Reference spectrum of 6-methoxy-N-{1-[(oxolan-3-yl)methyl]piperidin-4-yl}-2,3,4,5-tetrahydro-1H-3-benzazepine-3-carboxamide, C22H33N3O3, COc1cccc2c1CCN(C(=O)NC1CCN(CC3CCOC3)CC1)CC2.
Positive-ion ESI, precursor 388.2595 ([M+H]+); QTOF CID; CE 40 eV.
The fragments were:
minor [below 5%]: m/z 91.055 125.072 146.073 159.081 168.138 187.076
intermediate [5-30%]: m/z 98.097 139.087 162.093 178.123
dominant [above 30% of base peak]: m/z 161.096 204.102 211.144
